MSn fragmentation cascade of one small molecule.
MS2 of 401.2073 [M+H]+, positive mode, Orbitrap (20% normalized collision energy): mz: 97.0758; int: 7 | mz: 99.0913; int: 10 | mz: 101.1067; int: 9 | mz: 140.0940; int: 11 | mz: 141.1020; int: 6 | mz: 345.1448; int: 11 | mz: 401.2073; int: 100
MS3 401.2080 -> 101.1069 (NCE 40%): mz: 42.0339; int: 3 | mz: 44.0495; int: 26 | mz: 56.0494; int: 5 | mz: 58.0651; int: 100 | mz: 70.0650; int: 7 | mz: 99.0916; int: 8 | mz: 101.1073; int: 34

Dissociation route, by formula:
C22H29N2O5+ -(C17H16O5)-> C5H13N2+
Question: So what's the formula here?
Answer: C22H28N2O5
Question: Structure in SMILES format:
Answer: C1(C)(C)CCc2c(cc(OCC(=O)N3CCN(C)CC3)c3c(C)cc(=O)oc23)O1
